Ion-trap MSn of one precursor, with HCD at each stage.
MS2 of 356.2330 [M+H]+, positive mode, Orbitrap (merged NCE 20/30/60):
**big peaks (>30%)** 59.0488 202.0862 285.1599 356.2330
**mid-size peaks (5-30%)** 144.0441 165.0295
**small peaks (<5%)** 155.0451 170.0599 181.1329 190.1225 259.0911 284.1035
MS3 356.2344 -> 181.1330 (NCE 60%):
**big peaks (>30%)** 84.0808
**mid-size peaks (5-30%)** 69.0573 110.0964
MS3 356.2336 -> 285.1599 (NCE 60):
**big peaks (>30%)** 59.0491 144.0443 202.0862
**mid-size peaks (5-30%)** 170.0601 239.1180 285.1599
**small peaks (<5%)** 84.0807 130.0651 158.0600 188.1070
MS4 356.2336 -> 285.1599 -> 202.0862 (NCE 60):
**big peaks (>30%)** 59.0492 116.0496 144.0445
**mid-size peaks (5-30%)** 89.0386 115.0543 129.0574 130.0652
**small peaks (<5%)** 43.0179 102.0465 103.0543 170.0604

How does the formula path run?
C21H30N3O2+ -(C11H13NO)-> C10H17N2O+
C21H30N3O2+ -(C4H9N)-> C17H21N2O2+ -(C5H9N)-> C12H12NO2+
Q: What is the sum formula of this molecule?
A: C21H29N3O2
Q: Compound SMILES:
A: COCCn1cc(C(=O)N2CCCC2CN2CCCC2)c2ccccc21
